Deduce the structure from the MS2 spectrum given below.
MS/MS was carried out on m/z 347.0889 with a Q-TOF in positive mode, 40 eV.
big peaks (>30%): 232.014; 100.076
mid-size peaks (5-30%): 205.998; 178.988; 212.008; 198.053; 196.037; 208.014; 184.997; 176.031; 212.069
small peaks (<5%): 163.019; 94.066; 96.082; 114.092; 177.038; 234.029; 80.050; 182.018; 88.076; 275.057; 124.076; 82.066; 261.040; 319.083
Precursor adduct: [M+H]+
Calculated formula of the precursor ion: C14H15ClF3N4O+
Note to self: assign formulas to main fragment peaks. 178.988 C7H3ClF3+; 100.076 C5H10NO+
What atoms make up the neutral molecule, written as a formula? C14H14ClF3N4O
Functional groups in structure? tertiary amine, benzene ring, morpholine, trifluoromethyl, aryl chloride
Which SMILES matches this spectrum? FC(F)(F)c1ccc(Cl)c(-n2cc(CN3CCOCC3)nn2)c1
